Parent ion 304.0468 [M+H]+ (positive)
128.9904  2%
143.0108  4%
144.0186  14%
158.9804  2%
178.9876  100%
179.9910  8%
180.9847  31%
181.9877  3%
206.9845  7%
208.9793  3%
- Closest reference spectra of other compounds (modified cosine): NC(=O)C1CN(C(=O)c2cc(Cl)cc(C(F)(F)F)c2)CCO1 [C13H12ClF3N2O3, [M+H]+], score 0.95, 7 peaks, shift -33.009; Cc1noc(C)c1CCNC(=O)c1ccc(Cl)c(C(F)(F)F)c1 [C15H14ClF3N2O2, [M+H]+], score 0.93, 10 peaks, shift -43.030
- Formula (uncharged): C12H9ClF3N3O
- Give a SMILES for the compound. Cn1cc(NC(=O)c2cc(Cl)cc(C(F)(F)F)c2)cn1
- Which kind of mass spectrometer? Bruker timsTOF Pro 2
- Which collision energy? 60 eV
- Collision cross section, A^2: 172.9
